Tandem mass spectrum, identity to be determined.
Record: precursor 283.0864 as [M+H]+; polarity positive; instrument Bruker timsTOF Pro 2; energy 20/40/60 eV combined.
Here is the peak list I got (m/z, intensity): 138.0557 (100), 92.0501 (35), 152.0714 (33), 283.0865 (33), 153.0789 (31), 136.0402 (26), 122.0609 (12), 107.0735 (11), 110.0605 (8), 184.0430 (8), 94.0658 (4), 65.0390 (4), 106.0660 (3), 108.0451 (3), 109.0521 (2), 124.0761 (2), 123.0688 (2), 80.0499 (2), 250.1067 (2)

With [M+H]+ as the ion type, we get M = 283.0864 - 1.0073 = 282.0791.
Elemental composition C11H14N4O3S (+1.6 ppm, RDBE 7), picked from 35 formulas within 10 ppm.
Fragment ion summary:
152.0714 C8H10NO2+, loss of C3H5N3OS
138.0557 C7H8NO2+, loss of C4H7N3OS
136.0402 C7H6NO2+, loss of C4H9N3OS
122.0609 C7H8NO+, loss of C4H7N3O2S
110.0605 C6H8NO+, loss of C5H7N3O2S
107.0735 C7H9N+, loss of C4H6N3O3S
92.0501 C6H6N+, loss of C5H9N3O3S
Everything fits COc1ccnc(CSc2n[nH]c(=O)n2C)c1OC, a C11H14N4O3S molecule.
